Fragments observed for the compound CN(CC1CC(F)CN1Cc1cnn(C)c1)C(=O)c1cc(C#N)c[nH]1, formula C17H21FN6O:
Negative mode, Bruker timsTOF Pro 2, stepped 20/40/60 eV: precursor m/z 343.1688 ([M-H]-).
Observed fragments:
# BIG PEAKS (above 30% of base peak)
90.0227,104.0386,323.1636 [C17H19N6O-],343.1703 [C17H20FN6O-]
# MID-SIZE PEAKS (5-30%)
91.0302 [C5H3N2-],118.0177,148.0522 [C7H6N3O-],160.0518 [C8H6N3O-],161.0597
# SMALL PEAKS (below 5%)
146.0355 [C7H4N3O-],162.0674 [C8H8N3O-],321.1451
Ion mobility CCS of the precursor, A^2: 177.5
